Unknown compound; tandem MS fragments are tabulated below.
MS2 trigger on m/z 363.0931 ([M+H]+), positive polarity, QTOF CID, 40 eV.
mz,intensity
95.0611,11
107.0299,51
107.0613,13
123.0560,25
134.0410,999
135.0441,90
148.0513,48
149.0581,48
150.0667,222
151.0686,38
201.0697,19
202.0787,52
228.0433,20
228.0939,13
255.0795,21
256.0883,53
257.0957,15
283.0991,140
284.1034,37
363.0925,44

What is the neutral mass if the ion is [M+H]+? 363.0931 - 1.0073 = 362.0858 Da.
132 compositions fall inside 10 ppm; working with C16H15FN4O3S (+2.6 ppm; RDBE 11).
Breaking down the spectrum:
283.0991 C15H12FN4O+, loss of CH4O2S
256.0883 C14H11FN3O+, loss of C2H5NO2S
202.0787 C11H9FN3+, loss of C5H7NO3S
150.0667 C7H8N3O+, loss of C9H8FNO2S
134.0410 C8H5FN+, loss of C8H11N3O3S
Pieces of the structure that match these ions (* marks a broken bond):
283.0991 *N1CCc2c(ncn(Cc3cc(F)ccc3C#N)c2=O)C1
150.0667 *N1CCc2c(ncn(*)c2=O)C1
134.0410 *Cc1cc(F)ccc1C#N
Assigned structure CS(=O)(=O)N1CCc2c(ncn(Cc3cc(F)ccc3C#N)c2=O)C1; molecular formula C16H15FN4O3S.
